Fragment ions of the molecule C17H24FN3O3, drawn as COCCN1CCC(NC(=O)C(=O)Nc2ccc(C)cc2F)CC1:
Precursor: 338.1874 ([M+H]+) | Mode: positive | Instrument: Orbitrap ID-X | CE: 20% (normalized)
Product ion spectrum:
Ion m/z: 142.123 185.128 306.162 338.187
rel. int.: 0.10 0.17 0.03 1.00
